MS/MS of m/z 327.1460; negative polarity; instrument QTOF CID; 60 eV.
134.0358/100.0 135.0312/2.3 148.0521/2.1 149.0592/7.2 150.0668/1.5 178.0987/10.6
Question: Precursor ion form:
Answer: [M-H]-
Question: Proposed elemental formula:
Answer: C17H20N4O3
Question: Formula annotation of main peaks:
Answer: 178.0987 C9H12N3O-
Question: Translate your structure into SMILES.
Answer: c1(C(=O)Nc2cc(C(CC)CC)n[nH]2)cccc2c1oc(=O)n2C
